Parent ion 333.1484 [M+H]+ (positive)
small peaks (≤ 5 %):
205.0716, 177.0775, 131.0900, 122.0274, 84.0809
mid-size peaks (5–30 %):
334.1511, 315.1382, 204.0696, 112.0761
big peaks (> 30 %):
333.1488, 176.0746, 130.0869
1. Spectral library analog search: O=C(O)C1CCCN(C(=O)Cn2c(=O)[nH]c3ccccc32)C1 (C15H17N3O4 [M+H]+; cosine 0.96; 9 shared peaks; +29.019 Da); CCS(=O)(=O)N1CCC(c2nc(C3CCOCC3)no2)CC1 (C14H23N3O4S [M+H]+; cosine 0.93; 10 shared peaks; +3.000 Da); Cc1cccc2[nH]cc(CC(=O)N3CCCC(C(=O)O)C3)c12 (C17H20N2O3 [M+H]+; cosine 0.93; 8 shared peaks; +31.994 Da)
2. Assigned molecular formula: C14H24N2O5S
3. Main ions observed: 315.1382 C14H23N2O4S+, 204.0696 C8H14NO3S+, 176.0746 C7H14NO2S+, 130.0869 C6H12NO2+, 122.0274 C3H8NO2S+, 112.0761 C6H10NO+, 84.0809 C5H10N+
4. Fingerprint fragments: 84.0809 = tetrahydropyridinium (piperidine type)
5. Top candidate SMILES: CCS(=O)(=O)N1CCC(C(=O)N2CCCC(C(=O)O)C2)CC1
6. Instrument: Bruker timsTOF Pro 2
7. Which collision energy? 20 eV
8. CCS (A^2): 171.1
